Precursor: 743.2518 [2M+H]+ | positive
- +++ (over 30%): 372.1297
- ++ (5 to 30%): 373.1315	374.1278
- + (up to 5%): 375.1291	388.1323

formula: C18H18FN5OS
instrument: Bruker timsTOF Pro 2
collision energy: 20 eV
ccs: 255.2
